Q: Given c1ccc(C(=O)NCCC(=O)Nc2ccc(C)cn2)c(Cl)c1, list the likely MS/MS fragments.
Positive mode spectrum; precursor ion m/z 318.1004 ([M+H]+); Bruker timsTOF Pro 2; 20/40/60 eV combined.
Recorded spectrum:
92.0495	37
109.0763	93
110.9999	28
138.9950	100
145.0766	26
163.0874	55
168.0220	11
210.0324	27
318.1008	21
